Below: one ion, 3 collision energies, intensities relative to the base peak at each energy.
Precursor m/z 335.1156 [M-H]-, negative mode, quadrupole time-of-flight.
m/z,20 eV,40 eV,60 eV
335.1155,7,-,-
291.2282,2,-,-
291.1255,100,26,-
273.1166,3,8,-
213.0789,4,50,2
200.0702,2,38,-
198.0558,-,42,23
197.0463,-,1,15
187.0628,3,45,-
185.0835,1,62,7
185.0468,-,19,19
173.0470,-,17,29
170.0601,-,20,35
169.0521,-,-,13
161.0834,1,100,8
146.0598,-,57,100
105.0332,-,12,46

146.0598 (C9H8NO-) becomes the base peak at high energy, while 291.1255 (C17H15N4O-) holds that role at low energy.
Main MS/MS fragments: 291.1255 C17H15N4O-, 213.0789 C11H9N4O-, 197.0463 C10H5N4O-, 187.0628 C9H7N4O-, 185.0835 C10H9N4-, 185.0468 C9H5N4O-, 173.0470 C8H5N4O-, 169.0521 C9H5N4-. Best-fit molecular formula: C18H16N4O3. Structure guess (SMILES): Cc1nn(C)c2ncc(NC(=O)C3Cc4ccccc4C(=O)O3)cc12.
